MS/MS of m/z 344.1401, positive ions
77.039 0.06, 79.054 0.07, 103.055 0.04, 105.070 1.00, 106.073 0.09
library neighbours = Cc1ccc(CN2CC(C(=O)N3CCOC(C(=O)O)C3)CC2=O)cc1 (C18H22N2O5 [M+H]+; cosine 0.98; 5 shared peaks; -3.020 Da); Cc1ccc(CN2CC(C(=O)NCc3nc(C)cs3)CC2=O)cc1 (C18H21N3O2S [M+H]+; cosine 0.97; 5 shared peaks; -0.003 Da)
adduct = [M+H]+
formula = C21H17N3O2
fragments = 105.070 C8H9+, 79.054 C6H7+, 77.039 C6H5+
smiles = Cc1ccc(Cn2cccc(NC(=O)c3cccc(C#N)c3)c2=O)cc1
instrument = Bruker timsTOF Pro 2
collision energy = 40 eV
ccs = 191.2
